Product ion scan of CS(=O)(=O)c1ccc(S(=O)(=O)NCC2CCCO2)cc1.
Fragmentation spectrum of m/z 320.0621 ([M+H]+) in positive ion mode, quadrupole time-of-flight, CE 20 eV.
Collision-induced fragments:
[67.054,0.24] (C5H7+)
[71.049,0.06] (C4H7O+)
[82.065,0.04] (C5H8N+)
[84.081,0.05] (C5H10N+)
[85.065,1.00] (C5H9O+)
[155.019,0.04]
[193.004,0.02]
[218.978,0.19] (C7H7O4S2+)
[218.982,0.09]
[236.005,0.95] (C7H10NO4S2+)
[248.000,0.08]
[248.005,0.55] (C8H10NO4S2+)
[249.999,0.03]
[302.056,0.07]
[320.063,0.39] (C12H18NO5S2+)
